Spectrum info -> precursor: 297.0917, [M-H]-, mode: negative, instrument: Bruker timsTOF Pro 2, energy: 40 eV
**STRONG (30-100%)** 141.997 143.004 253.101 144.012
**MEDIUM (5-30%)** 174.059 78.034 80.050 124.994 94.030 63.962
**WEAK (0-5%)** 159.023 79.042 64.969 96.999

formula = C13H18N2O4S
smiles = Cn1cc(S(=O)(=O)N2CC3CCCC3C2)cc1C(=O)O
